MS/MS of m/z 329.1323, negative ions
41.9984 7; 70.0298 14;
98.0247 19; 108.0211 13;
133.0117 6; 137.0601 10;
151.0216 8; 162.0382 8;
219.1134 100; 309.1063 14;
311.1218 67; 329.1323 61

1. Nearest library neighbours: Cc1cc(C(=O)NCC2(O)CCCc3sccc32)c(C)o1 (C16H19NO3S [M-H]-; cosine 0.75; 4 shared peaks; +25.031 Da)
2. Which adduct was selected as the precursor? [M-H]-
3. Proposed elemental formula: C18H22N2O2S
4. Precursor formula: C18H21N2O2S-
5. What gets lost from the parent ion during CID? H2O (water) to 311.1218
6. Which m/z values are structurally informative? 41.9984 = cyanate
7. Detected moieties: amide; alcohol; aniline nitrogen; benzene ring; thiophene
8. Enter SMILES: CN(C)c1cccc(C(=O)NCC2(O)CCCc3sccc32)c1
9. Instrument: Orbitrap ID-X, MSn scans merged into one pseudo-MS2
10. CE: merged NCE 20/30/40/60
